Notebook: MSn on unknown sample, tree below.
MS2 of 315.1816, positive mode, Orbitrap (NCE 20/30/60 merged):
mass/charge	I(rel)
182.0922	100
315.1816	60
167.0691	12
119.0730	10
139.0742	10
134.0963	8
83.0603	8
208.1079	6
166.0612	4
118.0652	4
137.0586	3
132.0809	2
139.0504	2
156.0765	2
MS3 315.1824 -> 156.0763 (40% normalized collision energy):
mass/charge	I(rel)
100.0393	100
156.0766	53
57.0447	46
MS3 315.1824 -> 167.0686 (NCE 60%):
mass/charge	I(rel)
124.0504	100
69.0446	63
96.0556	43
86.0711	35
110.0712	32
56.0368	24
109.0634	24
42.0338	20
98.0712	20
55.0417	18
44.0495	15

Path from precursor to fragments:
C17H23N4O2+ -(C11H13N)-> C6H10N3O2+
C17H23N4O2+ -(C10H14N)-> C7H9N3O2+
Which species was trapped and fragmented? [M+H]+
Which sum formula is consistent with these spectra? C17H22N4O2
SMILES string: COc1cc(OC)nc(N2CCN(c3cccc(C)c3)CC2)n1
Compound: 4,6-dimethoxy-2-[4-(3-methylphenyl)piperazin-1-yl]pyrimidine
